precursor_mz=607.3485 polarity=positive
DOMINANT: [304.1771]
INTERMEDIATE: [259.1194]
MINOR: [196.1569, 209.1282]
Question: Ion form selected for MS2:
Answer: [2M+H]+
Question: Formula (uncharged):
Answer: C15H21N5O2
Question: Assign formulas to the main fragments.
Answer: 304.1771 C15H22N5O2+; 259.1194 C13H15N4O2+
Question: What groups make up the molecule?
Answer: amide, tertiary amine, furan
Question: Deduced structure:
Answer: N(C)(C)CC1Cn2c(C)nnc2CN1C(=O)Cc1ccoc1
Question: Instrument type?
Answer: Bruker timsTOF Pro 2
Question: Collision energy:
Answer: 20/40/60 eV combined
Question: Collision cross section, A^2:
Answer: 276.8
